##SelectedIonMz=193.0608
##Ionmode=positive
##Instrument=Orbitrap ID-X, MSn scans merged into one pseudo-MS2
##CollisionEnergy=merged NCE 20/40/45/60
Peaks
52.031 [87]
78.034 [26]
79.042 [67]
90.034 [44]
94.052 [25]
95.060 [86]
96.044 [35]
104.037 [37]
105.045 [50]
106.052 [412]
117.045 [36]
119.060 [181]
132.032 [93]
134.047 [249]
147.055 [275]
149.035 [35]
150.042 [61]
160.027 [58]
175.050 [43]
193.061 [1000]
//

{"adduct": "[M+H]+", "neutral_mass": "192.0535", "formula": "C9H8N2O3", "fragments": "147.055 C8H7N2O+; 134.047 C7H6N2O+; 106.052 C6H6N2+", "neutral_losses": "CH2O2 (formic acid (or H2O + CO)) to 147.055", "smiles": "COc1ccn2ccnc2c1C(=O)O", "name": "7-METHOXYIMIDAZO[1,2-A]PYRIDINE-8-CARBOXYLIC ACID"}
